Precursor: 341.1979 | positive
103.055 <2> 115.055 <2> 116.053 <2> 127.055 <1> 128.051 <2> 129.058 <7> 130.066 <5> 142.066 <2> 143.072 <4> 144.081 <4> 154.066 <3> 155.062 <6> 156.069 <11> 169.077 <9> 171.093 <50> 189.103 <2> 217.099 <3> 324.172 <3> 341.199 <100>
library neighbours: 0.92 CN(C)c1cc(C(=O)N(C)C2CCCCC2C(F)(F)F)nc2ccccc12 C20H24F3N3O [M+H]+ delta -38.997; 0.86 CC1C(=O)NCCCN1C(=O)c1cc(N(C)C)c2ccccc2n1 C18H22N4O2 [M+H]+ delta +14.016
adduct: [M+H]+
neutral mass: 340.1899
candidate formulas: C19H24N4O2 (+2.1 ppm), C19H32OS2 (+3.4 ppm), C13H26F2N4O4 (-4.7 ppm); 39 CHNOPSFCl formulas within 10 ppm
formula: C19H24N4O2
smiles: CN(C)c1cc(C(=O)N2CCC(CC(N)=O)CC2)nc2ccccc12
name: 2-{1-[4-(dimethylamino)quinoline-2-carbonyl]piperidin-4-yl}acetamide
instrument: Bruker timsTOF Pro 2
collision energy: 20/40/60 eV combined
ccs: 182.6
